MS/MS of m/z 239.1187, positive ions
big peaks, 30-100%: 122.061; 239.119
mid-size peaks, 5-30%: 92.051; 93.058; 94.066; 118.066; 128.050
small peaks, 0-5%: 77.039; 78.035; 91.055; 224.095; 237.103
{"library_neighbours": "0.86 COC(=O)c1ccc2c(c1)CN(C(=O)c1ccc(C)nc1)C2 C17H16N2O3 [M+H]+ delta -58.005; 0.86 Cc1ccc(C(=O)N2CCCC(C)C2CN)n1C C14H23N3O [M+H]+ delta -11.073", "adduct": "[M+H]+", "formula": "C15H14N2O", "fragments": "224.095 C14H12N2O+; 128.050 C9H6N+; 122.061 C7H8NO+; 118.066 C8H8N+; 94.066 C6H8N+; 93.058 C6H7N+; 92.051 C6H6N+", "smiles": "Cc1ccc(C(=O)N2CCc3ccccc32)cn1", "instrument": "Bruker timsTOF Pro 2", "collision_energy": "stepped 20/40/60 eV", "ccs": "158.1"}
